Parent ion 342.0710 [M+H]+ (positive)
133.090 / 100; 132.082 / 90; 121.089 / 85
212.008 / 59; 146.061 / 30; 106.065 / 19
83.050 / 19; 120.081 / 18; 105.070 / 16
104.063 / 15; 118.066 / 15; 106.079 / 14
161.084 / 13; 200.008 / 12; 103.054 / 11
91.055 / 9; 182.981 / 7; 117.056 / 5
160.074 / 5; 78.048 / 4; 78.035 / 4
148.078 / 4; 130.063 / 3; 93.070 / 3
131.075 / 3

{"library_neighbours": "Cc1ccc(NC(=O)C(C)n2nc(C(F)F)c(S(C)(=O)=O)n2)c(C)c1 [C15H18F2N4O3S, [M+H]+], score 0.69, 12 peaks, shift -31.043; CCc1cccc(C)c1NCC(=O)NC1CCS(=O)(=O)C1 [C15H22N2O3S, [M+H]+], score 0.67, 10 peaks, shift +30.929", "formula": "C15H20BrNO3", "smiles": "Cc1cc(NC(=O)COCC2CCOC2)cc(C)c1Br", "name": "N-(4-bromo-3,5-dimethylphenyl)-2-[(oxolan-3-yl)methoxy]acetamide", "instrument": "Bruker timsTOF Pro 2", "collision_energy": "60 eV", "ccs": "175.5"}
